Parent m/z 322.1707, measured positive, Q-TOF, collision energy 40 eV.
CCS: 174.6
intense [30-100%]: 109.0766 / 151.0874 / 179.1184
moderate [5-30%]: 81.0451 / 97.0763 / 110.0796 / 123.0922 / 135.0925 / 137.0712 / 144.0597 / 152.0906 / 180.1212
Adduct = [M+H]+
Neutral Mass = 321.1623
Candidate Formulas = C16H29Cl2NO (+2.5 ppm), C15H23N5OS (+3.4 ppm), C16H24N3O2P (+8.7 ppm); 26 CHNOPSFCl formulas within 10 ppm
Formula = C15H23N5OS
Rdbe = 7
Smiles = CCn1cc(C2OCCCC2Nc2nc(C(C)C)ns2)cn1
